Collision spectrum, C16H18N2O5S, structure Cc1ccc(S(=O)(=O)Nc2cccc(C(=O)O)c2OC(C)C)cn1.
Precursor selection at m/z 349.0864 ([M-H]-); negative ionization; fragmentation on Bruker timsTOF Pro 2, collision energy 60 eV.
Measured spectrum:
intense, over 30%: [92.0511 [C6H6N-], 156.0129 [C6H6NO2S-]]
moderate, 5 to 30%: [197.0724]
faint, up to 5%: [182.0500, 196.0641]
